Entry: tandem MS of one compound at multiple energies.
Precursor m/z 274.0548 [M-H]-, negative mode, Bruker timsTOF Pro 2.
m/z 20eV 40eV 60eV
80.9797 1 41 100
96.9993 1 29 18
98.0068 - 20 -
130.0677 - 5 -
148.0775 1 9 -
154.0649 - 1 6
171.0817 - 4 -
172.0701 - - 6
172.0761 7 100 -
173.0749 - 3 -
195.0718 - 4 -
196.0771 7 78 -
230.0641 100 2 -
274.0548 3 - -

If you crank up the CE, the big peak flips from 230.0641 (C13H12NOS-) to 80.9797 (C4HS-).
Assign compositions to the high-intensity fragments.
230.0641 C13H12NOS-; 98.0068 C4H4NS-; 96.9993 C4H3NS-; 80.9797 C4HS-
Best-fit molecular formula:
C14H13NO3S
Proposed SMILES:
Cc1ccc(C)c(C(=O)Nc2cc(C(=O)O)cs2)c1
